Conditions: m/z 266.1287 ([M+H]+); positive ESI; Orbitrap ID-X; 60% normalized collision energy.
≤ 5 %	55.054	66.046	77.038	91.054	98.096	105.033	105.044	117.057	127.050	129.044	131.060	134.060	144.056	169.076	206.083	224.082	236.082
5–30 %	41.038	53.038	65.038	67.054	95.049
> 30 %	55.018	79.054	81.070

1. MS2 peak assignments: 81.070 C6H9+, 79.054 C6H7+, 67.054 C5H7+, 53.038 C4H5+, 41.038 C3H5+
2. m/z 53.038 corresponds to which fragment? C4H5+
3. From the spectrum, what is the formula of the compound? C16H15N3O
4. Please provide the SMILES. c1cc(-c2noc(C3CC3C3CC3)n2)c2cc[nH]c2c1
